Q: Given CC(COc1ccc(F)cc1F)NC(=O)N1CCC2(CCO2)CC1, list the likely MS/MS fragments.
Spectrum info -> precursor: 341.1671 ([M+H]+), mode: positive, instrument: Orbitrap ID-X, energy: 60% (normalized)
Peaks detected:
+++ [over 30%] at m/z 79.0540, 82.0649, 91.0540, 93.0696, 95.0489.
++ [5 to 30%] at m/z 42.0338, 55.0540, 56.0493, 67.0540, 81.0695, 105.0446, 124.0752.
